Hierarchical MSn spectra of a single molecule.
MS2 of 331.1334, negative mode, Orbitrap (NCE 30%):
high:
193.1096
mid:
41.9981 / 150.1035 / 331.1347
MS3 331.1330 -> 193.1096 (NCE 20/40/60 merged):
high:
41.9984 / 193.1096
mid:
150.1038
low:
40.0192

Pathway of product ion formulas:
C17H20ClN4O- -(C8H7Cl)-> C9H13N4O-
- Name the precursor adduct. [M-H]-
- State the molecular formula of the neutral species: C17H21ClN4O
- Annotation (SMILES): CN1CCCC1c1cc(C(=O)NCCc2ccc(Cl)cc2)n[nH]1
